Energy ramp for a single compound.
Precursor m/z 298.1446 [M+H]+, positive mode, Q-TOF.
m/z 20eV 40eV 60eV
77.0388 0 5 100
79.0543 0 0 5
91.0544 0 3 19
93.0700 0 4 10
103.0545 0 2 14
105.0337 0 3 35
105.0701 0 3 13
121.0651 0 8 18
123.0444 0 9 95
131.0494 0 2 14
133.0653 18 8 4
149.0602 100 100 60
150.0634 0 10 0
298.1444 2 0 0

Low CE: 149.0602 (C9H9O2+) most intense. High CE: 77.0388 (C6H5+) most intense.
- Which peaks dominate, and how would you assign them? 149.0602 C9H9O2+, 133.0653 C9H9O+, 131.0494 C9H7O+, 123.0444 C7H7O2+, 121.0651 C8H9O+, 105.0701 C8H9+, 105.0337 C7H5O+, 103.0545 C8H7+
- Proposed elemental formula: C18H19NO3
- Tentative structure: Cc1ccc(C(=O)NCc2ccc3c(c2)OCCO3)c(C)c1
- Can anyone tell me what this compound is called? N-[(2,3-dihydro-1,4-benzodioxin-6-yl)methyl]-2,4-dimethylbenzamide
